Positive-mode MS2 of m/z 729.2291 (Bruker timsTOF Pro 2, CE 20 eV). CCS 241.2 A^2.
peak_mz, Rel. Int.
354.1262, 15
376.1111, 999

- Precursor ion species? [2M+Na]+
- Exact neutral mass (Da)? 353.1209
- Top-ranked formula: C16H20FN3O3S
